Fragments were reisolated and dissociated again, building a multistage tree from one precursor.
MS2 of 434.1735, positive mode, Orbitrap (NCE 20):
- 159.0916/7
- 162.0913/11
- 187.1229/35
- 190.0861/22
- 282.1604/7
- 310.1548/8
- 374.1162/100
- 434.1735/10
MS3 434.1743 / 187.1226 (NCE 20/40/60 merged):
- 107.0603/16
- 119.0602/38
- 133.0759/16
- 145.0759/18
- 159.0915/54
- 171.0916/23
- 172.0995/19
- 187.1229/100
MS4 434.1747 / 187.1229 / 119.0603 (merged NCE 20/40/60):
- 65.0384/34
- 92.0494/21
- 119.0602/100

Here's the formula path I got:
C21H28N3O5S+, minus C9H13NO5S gives C12H15N2+, minus C5H8 gives C7H7N2+
adduct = [M+H]+
formula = C21H27N3O5S
smiles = CC(C)OCc1ccc(C(=O)N2CCC(N3c4ccccc4N(C)S3(=O)=O)CC2)o1
